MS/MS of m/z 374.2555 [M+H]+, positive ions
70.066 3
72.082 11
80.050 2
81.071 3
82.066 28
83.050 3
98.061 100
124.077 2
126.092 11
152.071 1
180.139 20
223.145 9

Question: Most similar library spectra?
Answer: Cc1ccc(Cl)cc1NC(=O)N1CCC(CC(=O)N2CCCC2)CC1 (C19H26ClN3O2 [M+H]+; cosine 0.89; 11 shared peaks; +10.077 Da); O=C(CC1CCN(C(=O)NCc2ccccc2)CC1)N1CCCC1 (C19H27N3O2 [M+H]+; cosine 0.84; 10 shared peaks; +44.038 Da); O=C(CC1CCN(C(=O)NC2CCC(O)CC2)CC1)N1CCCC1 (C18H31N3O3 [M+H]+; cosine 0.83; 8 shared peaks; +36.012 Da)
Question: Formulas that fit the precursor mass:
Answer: C20H31N5O2 (+1.2 ppm), C15H34F3N5S (-1.3 ppm), C20H36FNO2S (+8.4 ppm); 20 CHNOPSFCl formulas within 10 ppm
Question: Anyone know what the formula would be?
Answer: C20H31N5O2
Question: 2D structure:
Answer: CC(C1CC1)n1cc(NC(=O)N2CCC(CC(=O)N3CCCC3)CC2)cn1
Question: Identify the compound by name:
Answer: N-[1-(1-cyclopropylethyl)-1H-pyrazol-4-yl]-4-[2-oxo-2-(pyrrolidin-1-yl)ethyl]piperidine-1-carboxamide
Question: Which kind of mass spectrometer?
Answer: Bruker timsTOF Pro 2
Question: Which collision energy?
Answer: 60 eV
Question: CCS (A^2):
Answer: 198.1
